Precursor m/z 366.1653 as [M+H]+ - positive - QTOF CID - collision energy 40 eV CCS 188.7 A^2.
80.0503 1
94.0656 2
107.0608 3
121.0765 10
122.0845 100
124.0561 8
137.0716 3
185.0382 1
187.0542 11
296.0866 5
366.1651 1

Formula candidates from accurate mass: C11H24N7O5P (+1.0 ppm), C18H24FN3O2S (+1.9 ppm), C21H23N3OS (+5.0 ppm), C17H23F4NO3 (-9.3 ppm); 71 CHNOPSFCl formulas within 10 ppm. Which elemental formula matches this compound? C18H24FN3O2S. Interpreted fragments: 296.0866 C13H15FN3O2S+, 124.0561 C7H7FN+, 121.0765 C7H9N2+. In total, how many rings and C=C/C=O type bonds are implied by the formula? 8. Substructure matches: aniline nitrogen; sulfonamide; benzene ring; pyridine; aryl fluoride. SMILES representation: CN(C)c1ccc(S(=O)(=O)N(CC(C)(C)C)c2ccc(F)cc2)cn1.
